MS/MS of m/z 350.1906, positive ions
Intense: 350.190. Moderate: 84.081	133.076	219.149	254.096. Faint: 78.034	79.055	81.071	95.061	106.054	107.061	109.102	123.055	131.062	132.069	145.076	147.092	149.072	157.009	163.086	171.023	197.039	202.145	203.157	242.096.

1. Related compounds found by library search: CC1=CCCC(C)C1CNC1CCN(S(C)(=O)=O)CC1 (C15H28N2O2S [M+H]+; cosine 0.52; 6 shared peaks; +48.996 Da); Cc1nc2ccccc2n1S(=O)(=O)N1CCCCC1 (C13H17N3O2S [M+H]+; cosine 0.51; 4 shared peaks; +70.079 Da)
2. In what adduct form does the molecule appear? [M+H-H2O]+
3. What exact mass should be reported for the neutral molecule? 367.1930
4. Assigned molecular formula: C18H29N3O3S
5. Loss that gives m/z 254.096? C7H12
6. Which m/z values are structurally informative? 84.081 = tetrahydropyridinium (piperidine type)
7. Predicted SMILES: CC(C)C(O)C1(CNc2ccc(S(=O)(=O)N3CCCCC3)cn2)CC1
8. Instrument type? Bruker timsTOF Pro 2
9. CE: stepped 20/40/60 eV
10. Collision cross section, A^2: 185.3
